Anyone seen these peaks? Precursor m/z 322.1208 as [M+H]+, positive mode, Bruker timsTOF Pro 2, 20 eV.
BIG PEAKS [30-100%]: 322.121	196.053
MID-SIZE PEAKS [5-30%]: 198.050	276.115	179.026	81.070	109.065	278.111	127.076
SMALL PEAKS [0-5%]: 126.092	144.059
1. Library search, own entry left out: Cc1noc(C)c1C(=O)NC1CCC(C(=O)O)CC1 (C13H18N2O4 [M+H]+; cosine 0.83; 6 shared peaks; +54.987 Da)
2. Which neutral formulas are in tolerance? C10H20ClN7OS (-1.0 ppm), C17H20ClNO3 (+1.1 ppm), C11H15N9OS (+4.7 ppm); 51 CHNOPSFCl formulas within 10 ppm
3. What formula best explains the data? C17H20ClNO3
4. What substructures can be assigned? carboxylic acid; amide; benzene ring; aryl chloride
5. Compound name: 4-[2-(2-chlorophenyl)cyclopropaneamido]cyclohexane-1-carboxylic acid
6. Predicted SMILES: O=C(O)C1CCC(NC(=O)C2CC2c2ccccc2Cl)CC1
